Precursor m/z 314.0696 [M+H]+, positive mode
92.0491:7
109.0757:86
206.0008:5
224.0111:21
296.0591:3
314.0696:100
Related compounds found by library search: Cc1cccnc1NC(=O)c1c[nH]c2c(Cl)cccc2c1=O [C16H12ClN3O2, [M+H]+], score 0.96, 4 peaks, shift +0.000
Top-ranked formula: C16H12ClN3O2
Major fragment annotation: 296.0591 C16H11ClN3O+; 206.0008 C10H5ClNO2+; 109.0757 C6H9N2+; 92.0491 C6H6N+
Double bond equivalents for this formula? 12
Which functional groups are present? amide; benzene ring; pyridine; aryl chloride
In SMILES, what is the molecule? O=C(NCc1cccnc1)c1c[nH]c2ccc(Cl)cc2c1=O
Instrument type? Orbitrap ID-X
Collision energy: NCE 20%
